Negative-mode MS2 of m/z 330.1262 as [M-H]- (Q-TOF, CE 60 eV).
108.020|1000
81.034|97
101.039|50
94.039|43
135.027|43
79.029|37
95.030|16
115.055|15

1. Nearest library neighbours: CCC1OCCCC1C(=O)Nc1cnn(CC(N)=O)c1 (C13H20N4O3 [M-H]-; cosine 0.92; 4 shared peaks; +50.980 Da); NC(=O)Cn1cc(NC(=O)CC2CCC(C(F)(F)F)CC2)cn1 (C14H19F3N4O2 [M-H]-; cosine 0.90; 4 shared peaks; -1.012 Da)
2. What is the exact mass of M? 331.1332
3. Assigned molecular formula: C17H18FN3O3
4. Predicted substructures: carboxylic acid, amide, benzene ring, pyrazole, aryl fluoride
5. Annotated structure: CC1(C)CC1(C(=O)Nc1ccn(CC(=O)O)n1)c1ccc(F)cc1
